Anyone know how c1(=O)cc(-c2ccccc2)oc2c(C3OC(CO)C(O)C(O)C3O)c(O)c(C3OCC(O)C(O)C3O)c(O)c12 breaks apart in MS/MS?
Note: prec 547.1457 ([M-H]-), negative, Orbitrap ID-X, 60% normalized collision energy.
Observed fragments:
- 337.0707   1.000
- 281.0808   0.642
- 367.0810   0.578
- 309.0758   0.437
- 280.0729   0.249
- 349.0707   0.248
- 321.0756   0.139
- 295.0600   0.133
